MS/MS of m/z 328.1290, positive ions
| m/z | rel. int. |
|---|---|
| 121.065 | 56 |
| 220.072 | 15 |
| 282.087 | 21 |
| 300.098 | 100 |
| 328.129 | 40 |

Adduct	[M+H]+
Formula	C17H17N3O4
Neutral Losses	C2H4 (ethylene) to 300.098, C2H6O (ethanol) to 282.087
Smiles	c1(=O)c(C(=O)OCC)c[nH]c2c1cnn2Cc1ccc(OC)cc1
Instrument	Orbitrap ID-X
Collision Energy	NCE 20%
